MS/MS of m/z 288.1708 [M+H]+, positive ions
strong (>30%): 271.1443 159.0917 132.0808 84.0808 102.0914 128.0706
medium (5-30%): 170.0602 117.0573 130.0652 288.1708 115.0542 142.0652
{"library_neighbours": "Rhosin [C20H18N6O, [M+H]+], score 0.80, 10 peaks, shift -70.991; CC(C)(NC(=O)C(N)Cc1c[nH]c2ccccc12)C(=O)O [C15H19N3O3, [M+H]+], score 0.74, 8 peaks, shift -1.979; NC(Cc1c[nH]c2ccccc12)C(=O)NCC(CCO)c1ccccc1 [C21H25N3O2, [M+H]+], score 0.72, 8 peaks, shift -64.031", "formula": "C16H21N3O2", "precursor_ion": "C16H22N3O2+", "fragments": "271.1443 C16H19N2O2+, 170.0602 C11H8NO+, 159.0917 C10H11N2+, 132.0808 C9H10N+, 128.0706 C6H10NO2+, 117.0573 C8H7N+, 102.0914 C5H12NO+, 84.0808 C5H10N+", "neutral_losses": "H3N (ammonia) to 271.1443", "diagnostic_ions": "159.0917 = tryptophan immonium; 130.0652 = indolylmethyl (quinolinium); 84.0808 = tetrahydropyridinium (piperidine type)", "smiles": "NC(Cc1c[nH]c2ccccc12)C(=O)N1CCCC(O)C1", "name": "(2R)-2-amino-1-(3-hydroxypiperidin-1-yl)-3-(1H-indol-3-yl)propan-1-one", "instrument": "Orbitrap ID-X, MSn scans merged into one pseudo-MS2", "collision_energy": "stepped or merged NCE 20/30/40/60"}
